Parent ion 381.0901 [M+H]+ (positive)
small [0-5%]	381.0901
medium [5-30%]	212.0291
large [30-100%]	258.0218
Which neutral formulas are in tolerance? C20H16N2O4S (-0.7 ppm), C12H26ClO7PS (+0.8 ppm), C13H10F6N6O (+2.1 ppm), C15H19F2O7P (-2.2 ppm); 89 CHNOPSFCl formulas within 5 ppm. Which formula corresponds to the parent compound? C20H16N2O4S. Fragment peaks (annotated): 258.0218 C13H8NO3S+, 212.0291 C13H8OS+. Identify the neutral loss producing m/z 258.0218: C7H9NO. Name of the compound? RN-18. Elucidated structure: c1(Sc2ccccc2C(=O)Nc2ccccc2OC)ccc([N+](=O)[O-])cc1. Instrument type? Orbitrap ID-X. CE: 15% (normalized).
